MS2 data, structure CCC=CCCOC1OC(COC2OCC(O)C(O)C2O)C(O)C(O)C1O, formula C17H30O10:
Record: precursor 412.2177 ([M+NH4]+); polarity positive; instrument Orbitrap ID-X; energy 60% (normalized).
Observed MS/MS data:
**++ (5-30%)** 127.039 109.028 81.033 71.012 61.028 55.018 45.033
**+++ (30-100%)** 97.028 85.028 73.028 69.033 57.033
